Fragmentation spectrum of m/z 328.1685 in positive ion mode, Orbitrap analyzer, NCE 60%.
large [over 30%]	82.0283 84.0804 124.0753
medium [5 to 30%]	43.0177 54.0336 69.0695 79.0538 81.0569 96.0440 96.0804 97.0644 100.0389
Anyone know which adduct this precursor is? [M+H]+
State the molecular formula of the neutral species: C15H25N3O3S
What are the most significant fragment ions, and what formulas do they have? 124.0753 C7H10NO+; 96.0804 C6H10N+; 84.0804 C5H10N+; 82.0283 C4H4NO+; 54.0336 C3H4N+
Inferred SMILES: CC(C)c1ocnc1CN1CCCC(NS(=O)(=O)C2CC2)C1
